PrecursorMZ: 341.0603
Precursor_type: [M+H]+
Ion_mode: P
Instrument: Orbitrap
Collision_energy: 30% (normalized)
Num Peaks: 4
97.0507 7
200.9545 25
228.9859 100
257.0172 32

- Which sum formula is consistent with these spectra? C13H17BrN4O2
- What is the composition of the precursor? C13H18BrN4O2+
- Main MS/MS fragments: 257.0172 C11H14BrO2+, 228.9859 C9H10BrO2+, 97.0507 C3H5N4+
- Structure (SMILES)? CCOc1cc(CNc2ncn[nH]2)cc(Br)c1OCC
